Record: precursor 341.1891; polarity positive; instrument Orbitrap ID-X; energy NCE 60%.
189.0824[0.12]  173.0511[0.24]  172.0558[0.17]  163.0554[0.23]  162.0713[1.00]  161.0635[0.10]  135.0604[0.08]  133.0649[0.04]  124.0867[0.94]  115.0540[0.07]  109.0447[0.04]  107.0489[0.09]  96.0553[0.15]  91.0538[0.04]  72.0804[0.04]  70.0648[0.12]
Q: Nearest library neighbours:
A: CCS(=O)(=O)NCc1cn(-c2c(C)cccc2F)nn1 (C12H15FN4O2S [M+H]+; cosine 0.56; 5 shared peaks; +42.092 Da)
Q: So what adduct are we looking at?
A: [M+H]+
Q: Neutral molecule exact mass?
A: 340.1812
Q: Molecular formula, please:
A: C18H21FN6
Q: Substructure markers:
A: 109.0447 = fluorobenzyl; 91.0538 = benzyl/tropylium
Q: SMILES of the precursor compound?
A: CCn1nc(C)c(CN2CCc3[nH]cnc3C2c2ccc(F)cc2)n1
